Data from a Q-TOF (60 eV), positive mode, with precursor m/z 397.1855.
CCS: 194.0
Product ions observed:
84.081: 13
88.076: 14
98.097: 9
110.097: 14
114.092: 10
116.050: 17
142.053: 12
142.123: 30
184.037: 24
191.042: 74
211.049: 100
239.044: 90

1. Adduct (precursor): [M+H]+
2. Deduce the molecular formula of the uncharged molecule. C19H23F3N4O2
3. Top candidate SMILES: C(CN1CCC(NC(=O)c2cccc(-n3nccc3C(F)(F)F)c2)CC1)OC
4. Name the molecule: N-[1-(2-methoxyethyl)piperidin-4-yl]-3-[5-(trifluoromethyl)-1H-pyrazol-1-yl]benzamide
